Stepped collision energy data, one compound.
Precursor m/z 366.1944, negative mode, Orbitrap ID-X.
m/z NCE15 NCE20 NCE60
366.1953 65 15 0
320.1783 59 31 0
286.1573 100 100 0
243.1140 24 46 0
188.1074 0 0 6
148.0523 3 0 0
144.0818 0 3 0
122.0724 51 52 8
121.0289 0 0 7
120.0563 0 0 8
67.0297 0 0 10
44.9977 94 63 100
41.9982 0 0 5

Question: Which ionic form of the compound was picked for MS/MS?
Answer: [M-H]-
Question: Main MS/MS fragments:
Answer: 286.1573 C16H20N3O2-; 243.1140 C14H15N2O2-; 122.0724 C6H8N3-; 67.0297 C3H3N2-
Question: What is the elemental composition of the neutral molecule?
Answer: C20H25N5O2
Question: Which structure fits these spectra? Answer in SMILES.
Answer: C1c2cncn2CCN1C(=O)NCc1ccc(C(=O)N2CCCCC2)cc1
